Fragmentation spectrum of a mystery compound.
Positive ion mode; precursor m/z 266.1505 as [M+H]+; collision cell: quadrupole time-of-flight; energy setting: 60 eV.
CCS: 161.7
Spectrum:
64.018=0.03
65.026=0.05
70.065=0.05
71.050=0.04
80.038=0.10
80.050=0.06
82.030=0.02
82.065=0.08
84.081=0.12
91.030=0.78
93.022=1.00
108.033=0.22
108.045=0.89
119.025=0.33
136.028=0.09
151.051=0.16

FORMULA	C13H19N3O3
SMILES	COc1cccc(NC(=O)N2CCC(OC)CC2)n1
